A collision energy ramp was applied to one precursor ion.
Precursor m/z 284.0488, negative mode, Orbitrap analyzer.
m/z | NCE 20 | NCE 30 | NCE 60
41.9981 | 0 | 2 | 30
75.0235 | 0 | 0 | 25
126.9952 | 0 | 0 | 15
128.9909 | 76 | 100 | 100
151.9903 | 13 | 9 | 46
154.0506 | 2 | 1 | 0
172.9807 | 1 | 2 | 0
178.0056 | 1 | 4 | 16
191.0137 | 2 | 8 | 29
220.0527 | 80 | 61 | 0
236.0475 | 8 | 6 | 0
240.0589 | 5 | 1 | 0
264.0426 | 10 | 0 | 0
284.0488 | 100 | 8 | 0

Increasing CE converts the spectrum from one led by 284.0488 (C13H12ClFNO3-) to one led by 128.9909 (C6H3ClF-).
1. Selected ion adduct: [M-H]-
2. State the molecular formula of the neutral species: C13H13ClFNO3
3. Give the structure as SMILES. O=C(NC1(C(=O)O)CCCC1)c1cc(Cl)ccc1F
